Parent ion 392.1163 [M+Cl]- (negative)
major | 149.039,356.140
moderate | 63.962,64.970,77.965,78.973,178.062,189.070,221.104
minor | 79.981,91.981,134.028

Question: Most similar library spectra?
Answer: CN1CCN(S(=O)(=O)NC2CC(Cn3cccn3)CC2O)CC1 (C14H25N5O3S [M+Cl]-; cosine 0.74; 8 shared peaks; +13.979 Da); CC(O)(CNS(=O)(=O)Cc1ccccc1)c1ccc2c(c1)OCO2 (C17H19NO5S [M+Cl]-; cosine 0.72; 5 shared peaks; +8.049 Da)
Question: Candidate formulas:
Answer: C14H23N5O4S (-0.5 ppm), C15H29Cl2NO4 (-1.3 ppm), C9H24ClN9O2S (+1.9 ppm), C16H24ClN3O4 (+3.8 ppm); 34 CHNOPSFCl formulas within 5 ppm
Question: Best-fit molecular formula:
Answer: C14H23N5O4S
Question: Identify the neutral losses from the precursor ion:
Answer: ClH (hydrogen chloride) to 356.140
Question: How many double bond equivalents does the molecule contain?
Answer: 6
Question: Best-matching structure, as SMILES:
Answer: C1(NS(=O)(=O)N2CCCC2)CCN(c2cc(=O)n(C)c(=O)n2C)C1
Question: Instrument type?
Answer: Orbitrap ID-X, MSn scans merged into one pseudo-MS2
Question: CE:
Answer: stepped or merged NCE 15/20/40/60
